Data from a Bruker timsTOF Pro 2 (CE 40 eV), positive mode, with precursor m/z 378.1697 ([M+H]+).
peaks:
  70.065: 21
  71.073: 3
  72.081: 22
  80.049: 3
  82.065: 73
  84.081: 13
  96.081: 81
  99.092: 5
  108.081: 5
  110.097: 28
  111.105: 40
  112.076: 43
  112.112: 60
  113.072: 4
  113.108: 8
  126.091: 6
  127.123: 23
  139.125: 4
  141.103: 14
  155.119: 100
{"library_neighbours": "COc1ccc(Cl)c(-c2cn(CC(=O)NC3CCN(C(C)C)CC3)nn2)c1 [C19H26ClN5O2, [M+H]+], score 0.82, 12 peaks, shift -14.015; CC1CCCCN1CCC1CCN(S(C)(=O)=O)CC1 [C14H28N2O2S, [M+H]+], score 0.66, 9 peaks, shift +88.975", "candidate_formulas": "C13H21F2N7O4 (+0.3 ppm), C18H24ClN5O2 (+1.5 ppm), C13H24FN7O3S (-5.6 ppm), C17H25F2NO6 (-6.8 ppm), C14H19F4N7O (+9.8 ppm); 85 CHNOPSFCl formulas within 10 ppm", "formula": "C18H24ClN5O2", "fragments": "155.119 C8H15N2O+, 112.112 C7H14N+, 112.076 C6H10NO+, 96.081 C6H10N+, 82.065 C5H8N+", "diagnostic_ions": "84.081 = tetrahydropyridinium (piperidine type)", "groups": "amide; methoxy; tertiary amine; benzene ring; piperidine; aryl chloride", "smiles": "CCN1CCC(NC(=O)Cn2cc(-c3ccc(Cl)c(OC)c3)nn2)CC1", "name": "2-[4-(4-chloro-3-methoxyphenyl)-1H-1,2,3-triazol-1-yl]-N-(1-ethylpiperidin-4-yl)acetamide"}
